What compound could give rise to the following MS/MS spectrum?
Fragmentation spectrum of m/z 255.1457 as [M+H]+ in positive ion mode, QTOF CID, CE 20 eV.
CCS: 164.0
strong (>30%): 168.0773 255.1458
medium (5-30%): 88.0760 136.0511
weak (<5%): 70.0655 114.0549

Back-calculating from [M+H]+, 255.1457 - 1.0073 yields a neutral mass of 254.1384 Da.
For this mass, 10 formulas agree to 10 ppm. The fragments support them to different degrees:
C11H18N4O3 +2.1 ppm, 100%
C9H20F2N4S +2.9 ppm, 92%
C9H23N2O4P -4.4 ppm, 99%
C10H23ClN2O3 -5.1 ppm, 96%
C6H19ClN8O +5.5 ppm, 92%
Coverage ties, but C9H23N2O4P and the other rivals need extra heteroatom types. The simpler C11H18N4O3 is right (+2.1 ppm; RDBE 5).
Fragment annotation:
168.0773 C7H10N3O2+, loss of C4H9NO
136.0511 C6H6N3O+, loss of C5H13NO2
88.0760 C4H10NO+, loss of C7H9N3O2
70.0655 C4H8N+, loss of C7H11N3O3
Everything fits COCCn1cc(NC(=O)N2CC(C)(O)C2)cn1, a C11H18N4O3 molecule.
